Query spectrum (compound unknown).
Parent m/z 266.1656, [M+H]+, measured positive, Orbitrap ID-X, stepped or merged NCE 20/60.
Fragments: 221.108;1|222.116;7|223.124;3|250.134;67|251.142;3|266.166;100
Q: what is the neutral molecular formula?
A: C17H19N3
Q: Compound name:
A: Acridine orange
Q: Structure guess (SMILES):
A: CN(C)c1ccc2cc3ccc(N(C)C)cc3nc2c1
